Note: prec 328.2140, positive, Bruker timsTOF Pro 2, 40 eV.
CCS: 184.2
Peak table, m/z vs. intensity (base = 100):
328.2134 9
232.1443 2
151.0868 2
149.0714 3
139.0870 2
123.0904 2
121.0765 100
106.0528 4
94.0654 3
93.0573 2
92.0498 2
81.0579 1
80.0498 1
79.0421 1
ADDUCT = [M+H]+
FORMULA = C18H25N5O
SMILES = CCn1cc(C2CCN(C(=O)c3cc(N(C)C)ccn3)CC2)cn1
